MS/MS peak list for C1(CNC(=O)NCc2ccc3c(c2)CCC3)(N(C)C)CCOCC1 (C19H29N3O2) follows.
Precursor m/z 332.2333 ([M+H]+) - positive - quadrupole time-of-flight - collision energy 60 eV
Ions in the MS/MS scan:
91.0546/37 96.0813/4 97.0652/7 115.0548/10 116.0619/25 129.0702/10 131.0863/100
